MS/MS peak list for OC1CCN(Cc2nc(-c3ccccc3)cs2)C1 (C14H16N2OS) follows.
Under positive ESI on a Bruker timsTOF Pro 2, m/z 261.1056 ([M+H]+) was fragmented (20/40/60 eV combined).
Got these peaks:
data = [(82.066, 7), (100.076, 100), (134.019, 19), (174.038, 14), (261.106, 20)]
